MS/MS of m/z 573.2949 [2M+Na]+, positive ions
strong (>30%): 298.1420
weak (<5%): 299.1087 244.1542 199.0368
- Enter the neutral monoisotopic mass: 275.1521
- Give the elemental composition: C16H21NO3
- Assigned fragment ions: 298.1420 C16H21NNaO3+
- Structural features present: carboxylic acid; amide; benzene ring; pyrrolidine
- Tentative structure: CCC1CCN(C(=O)CCc2ccccc2C(=O)O)C1
- MS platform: Bruker timsTOF Pro 2
- CE: 20/40/60 eV combined
- CCS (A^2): 291.7
